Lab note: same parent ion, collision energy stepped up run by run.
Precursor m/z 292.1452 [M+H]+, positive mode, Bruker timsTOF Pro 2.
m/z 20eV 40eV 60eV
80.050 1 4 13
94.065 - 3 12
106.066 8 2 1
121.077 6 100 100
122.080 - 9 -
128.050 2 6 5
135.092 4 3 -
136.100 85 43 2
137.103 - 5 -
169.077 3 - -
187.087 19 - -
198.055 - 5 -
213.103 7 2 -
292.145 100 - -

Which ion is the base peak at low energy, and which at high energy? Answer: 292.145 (C18H18N3O+) and 121.077 (C7H9N2+), respectively.
1. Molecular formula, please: C18H17N3O
2. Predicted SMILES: c1cc(C(C)N(C)C(=O)c2nccc3ccccc23)ccn1
